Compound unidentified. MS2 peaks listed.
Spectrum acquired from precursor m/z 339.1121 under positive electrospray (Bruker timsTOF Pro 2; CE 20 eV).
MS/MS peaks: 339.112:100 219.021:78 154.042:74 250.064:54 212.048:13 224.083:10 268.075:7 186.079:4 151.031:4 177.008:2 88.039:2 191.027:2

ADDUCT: [M+H]+
FORMULA: C16H19ClN2O4
SMILES: c1ccc(C2C(C(=O)N(C)CC(=O)O)CCC(=O)N2C)cc1Cl
